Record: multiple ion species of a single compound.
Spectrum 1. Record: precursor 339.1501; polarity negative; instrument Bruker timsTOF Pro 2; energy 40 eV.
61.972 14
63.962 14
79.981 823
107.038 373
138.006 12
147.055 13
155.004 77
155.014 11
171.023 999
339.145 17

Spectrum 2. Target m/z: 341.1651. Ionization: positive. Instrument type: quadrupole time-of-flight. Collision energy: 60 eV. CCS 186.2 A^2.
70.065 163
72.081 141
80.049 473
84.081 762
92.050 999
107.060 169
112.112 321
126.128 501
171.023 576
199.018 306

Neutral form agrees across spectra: 340.1574 from 339.1501 as [M-H]-; 340.1578 from 341.1651 as [M+H]+.
formula	C15H24N4O3S
fragments	from the [M+H]+ precursor, 126.128 C8H16N+, 112.112 C7H14N+, 92.050 C6H6N+, 84.081 C5H10N+, 80.049 C5H6N+
smiles	CCCN1CCCC1CNC(=O)c1cc(S(N)(=O)=O)cnc1C
